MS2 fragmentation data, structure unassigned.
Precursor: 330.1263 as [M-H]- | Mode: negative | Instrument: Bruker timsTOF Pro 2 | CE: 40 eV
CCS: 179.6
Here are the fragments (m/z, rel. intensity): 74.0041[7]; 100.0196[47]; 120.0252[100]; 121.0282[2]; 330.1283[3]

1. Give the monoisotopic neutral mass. 331.1332
2. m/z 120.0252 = C7H3FN-
3. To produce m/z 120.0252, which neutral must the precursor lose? C10H14N2O3
4. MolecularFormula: C17H18FN3O3
5. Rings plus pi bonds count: 10
6. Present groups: amide; lactam; nitrile; benzene ring; aryl fluoride
7. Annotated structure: N#Cc1cc(C(=O)NC2CCC(=O)NC2C2CCCO2)ccc1F
